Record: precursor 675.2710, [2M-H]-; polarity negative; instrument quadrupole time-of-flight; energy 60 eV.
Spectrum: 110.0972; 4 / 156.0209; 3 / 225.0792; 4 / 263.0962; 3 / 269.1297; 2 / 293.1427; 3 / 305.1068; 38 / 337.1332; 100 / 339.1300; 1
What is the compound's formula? C17H23ClN2O3
Determine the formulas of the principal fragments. 337.1332 C17H22ClN2O3-, 305.1068 C16H18ClN2O2-, 293.1427 C16H22ClN2O-, 225.0792 C11H14ClN2O-, 110.0972 C7H12N-
Common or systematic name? 2-(1-{[4-(2-chloro-5-methoxyphenyl)piperazin-1-yl]methyl}cyclopropyl)acetic acid
Give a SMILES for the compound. COc1ccc(Cl)c(N2CCN(CC3(CC(=O)O)CC3)CC2)c1
